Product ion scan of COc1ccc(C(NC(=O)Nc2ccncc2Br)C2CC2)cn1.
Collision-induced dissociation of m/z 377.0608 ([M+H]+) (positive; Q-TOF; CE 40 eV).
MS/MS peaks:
# m/z (Th) | RA | Annotation
94.0523 | 0.06 | C5H6N2+
130.0656 | 0.04 | C9H8N+
146.0602 | 0.05 | C9H8NO+
147.0681 | 0.09 | 
160.0755 | 0.04 | C10H10NO+
162.0914 | 0.10 | C10H12NO+
172.9713 | 1.00 | C5H6BrN2+
